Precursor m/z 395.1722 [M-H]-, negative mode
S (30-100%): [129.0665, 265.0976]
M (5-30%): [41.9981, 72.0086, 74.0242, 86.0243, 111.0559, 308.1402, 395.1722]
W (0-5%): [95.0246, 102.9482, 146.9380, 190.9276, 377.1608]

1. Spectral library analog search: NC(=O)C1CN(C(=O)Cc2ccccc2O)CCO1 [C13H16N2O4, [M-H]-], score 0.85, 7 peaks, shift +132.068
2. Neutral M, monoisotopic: 396.1798
3. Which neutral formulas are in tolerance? C21H24N4O4 (-0.7 ppm), C20H27F2N2O2P (+4.2 ppm), C18H31ClF2N2OS (-4.8 ppm); 51 CHNOPSFCl formulas within 5 ppm
4. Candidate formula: C21H24N4O4
5. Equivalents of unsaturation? 12
6. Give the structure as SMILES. Cc1ccc(C(=O)Nc2cccc(CNC(=O)N3CCOC(C(N)=O)C3)c2)cc1
7. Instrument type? Orbitrap ID-X
8. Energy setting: stepped or merged NCE 20/30/60
